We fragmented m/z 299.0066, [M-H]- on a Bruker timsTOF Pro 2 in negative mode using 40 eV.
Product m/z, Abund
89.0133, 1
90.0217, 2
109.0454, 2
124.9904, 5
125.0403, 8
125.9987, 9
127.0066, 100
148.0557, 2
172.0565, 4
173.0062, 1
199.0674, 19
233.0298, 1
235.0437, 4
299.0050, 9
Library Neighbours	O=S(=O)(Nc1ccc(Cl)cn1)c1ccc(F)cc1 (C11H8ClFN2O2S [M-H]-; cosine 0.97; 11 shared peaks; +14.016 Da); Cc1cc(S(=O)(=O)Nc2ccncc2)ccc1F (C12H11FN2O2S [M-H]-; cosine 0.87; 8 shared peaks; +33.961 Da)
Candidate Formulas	C13H8N4OS2 (-0.3 ppm), C12H10ClFN2O2S (+1.1 ppm), C10H9FN4O2S2 (-4.1 ppm), C12H4F4N2O3 (-6.4 ppm); 74 CHNOPSFCl formulas within 10 ppm
Formula	C12H10ClFN2O2S
Fragments	127.0066 C5H4ClN2-; 124.9904 C5H2ClN2-
Smiles	O=S(=O)(Nc1ccc(Cl)cn1)c1ccc(F)c(C)c1
